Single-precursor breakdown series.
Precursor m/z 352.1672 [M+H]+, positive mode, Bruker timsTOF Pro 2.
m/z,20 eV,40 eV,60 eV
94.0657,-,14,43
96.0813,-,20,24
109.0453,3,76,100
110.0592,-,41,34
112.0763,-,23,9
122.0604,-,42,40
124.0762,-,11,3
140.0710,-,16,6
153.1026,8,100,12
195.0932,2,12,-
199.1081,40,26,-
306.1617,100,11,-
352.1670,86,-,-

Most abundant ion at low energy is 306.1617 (C16H21FN3O2+); at high energy it is 109.0453 (C7H6F+).
1. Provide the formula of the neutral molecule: C17H22FN3O4
2. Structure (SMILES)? CNC(=O)C1CCC(C(=O)O)N(CC(=O)NCc2ccc(F)cc2)C1
